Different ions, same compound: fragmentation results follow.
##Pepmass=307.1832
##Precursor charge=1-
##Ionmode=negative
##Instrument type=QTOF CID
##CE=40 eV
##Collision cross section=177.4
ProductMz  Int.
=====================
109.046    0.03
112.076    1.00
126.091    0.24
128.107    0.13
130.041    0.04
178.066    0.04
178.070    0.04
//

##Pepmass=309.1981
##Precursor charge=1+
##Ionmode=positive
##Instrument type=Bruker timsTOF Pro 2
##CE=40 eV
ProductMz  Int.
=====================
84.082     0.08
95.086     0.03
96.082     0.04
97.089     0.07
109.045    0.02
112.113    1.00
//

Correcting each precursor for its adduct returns 308.1905 from 307.1832 as [M-H]-; 308.1908 from 309.1981 as [M+H]+.
What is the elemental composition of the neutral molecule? C17H25FN2O2
Fragment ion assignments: from the [M-H]- precursor, 128.107 C7H14NO-; 126.091 C7H12NO-; 112.076 C6H10NO-; 109.046 C7H6F-
Top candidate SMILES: CC(C)(O)C1CCCN1C(=O)NCCCc1cccc(F)c1
